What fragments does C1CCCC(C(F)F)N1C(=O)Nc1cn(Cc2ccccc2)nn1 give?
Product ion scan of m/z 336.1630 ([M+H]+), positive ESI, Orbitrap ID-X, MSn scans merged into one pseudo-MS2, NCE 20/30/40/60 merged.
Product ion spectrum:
m/z,интенсивность [%],отнесение
336.1628,15,C16H20F2N5O+
201.0770,16,C10H9N4O+
162.0724,4,C7H10F2NO+
136.0931,100,C6H12F2N+
91.0541,85,C7H7+
80.0305,31,C2H4F2N+
65.0385,33,C5H5+
59.0291,4,C3H4F+
